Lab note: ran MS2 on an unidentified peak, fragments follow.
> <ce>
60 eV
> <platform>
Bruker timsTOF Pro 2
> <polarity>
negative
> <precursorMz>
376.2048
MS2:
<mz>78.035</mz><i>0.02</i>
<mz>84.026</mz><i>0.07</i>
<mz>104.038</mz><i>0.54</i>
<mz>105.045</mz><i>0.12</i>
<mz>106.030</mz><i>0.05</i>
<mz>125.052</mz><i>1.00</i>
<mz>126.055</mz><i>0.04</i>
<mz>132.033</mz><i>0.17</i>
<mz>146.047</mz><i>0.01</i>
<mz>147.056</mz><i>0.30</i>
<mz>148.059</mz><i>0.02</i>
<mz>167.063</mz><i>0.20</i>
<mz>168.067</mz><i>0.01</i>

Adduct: [M-H]-. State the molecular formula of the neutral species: C20H28FN3O3. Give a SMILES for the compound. CC(=O)Nc1cc(NC(=O)C2(CC(=O)NC(C)(C)C)CCCC2)ccc1F.
